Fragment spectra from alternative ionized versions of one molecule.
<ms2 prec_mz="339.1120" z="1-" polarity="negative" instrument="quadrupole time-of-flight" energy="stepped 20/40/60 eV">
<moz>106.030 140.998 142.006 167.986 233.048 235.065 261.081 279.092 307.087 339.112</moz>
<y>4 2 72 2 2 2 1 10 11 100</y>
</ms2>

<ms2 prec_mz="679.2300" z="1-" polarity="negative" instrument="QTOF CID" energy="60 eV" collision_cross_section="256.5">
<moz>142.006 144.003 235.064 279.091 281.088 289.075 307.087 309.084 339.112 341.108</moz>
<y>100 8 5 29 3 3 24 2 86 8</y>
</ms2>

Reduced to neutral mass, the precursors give 340.1193 from 339.1120 as [M-H]-, 340.1186 from 679.2300 as [2M-H]-.
{"formula": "C16H21ClN2O4", "fragments": "from the [M-H]- precursor, 307.087 C15H16ClN2O3-; 279.092 C14H16ClN2O2-; 142.006 C6H5ClNO-; 106.030 C6H4NO-", "smiles": "COC(=O)C(C)N1CCC(C(=O)Nc2cc(Cl)ccc2O)CC1"}
